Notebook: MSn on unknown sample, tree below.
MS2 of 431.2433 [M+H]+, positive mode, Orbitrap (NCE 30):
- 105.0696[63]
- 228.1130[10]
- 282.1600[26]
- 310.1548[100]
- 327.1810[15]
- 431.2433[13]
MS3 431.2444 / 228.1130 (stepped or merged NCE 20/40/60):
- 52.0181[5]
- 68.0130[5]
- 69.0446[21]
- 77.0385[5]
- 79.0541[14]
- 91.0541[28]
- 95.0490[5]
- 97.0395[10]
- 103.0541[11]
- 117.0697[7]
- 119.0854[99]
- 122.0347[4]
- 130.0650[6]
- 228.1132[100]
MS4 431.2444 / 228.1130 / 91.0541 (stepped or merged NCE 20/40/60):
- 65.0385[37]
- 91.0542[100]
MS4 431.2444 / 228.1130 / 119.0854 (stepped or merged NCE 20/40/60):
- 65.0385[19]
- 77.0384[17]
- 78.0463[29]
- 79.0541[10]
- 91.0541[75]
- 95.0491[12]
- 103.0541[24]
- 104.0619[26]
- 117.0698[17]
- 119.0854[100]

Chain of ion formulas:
C26H31N4O2+, minus C13H17NO gives C13H14N3O+, minus C6H7N3O gives C7H7+
Question: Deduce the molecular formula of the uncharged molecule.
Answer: C26H30N4O2
Question: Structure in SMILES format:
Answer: CCc1ccc(Oc2nccnc2N2CCC(C(=O)NC(C)c3ccccc3)CC2)cc1
